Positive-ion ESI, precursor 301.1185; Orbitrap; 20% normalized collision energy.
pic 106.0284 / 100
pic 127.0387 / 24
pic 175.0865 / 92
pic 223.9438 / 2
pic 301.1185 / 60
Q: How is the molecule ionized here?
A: [M+H]+
Q: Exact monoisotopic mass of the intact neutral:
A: 300.1110
Q: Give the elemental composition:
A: C16H16N2O4
Q: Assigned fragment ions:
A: 175.0865 C10H11N2O+; 127.0387 C6H7O3+; 106.0284 C6H4NO+
Q: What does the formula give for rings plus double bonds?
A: 10
Q: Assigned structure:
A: Cc1cc(OC2CCN(C(=O)c3cccnc3)C2)cc(=O)o1
